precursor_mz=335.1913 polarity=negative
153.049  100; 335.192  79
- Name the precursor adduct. [M-H]-
- What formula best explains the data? C17H28N4OS
- Give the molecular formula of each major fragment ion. 153.049 C7H9N2S-
- Name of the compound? 1-(1-butylpiperidin-4-yl)-3-(4,5,6,7-tetrahydro-1,3-benzothiazol-2-yl)urea
- Translate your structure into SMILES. CCCCN1CCC(NC(=O)Nc2nc3c(s2)CCCC3)CC1
- Instrument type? Bruker timsTOF Pro 2
- Collision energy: 20 eV
- Collision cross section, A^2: 199.5
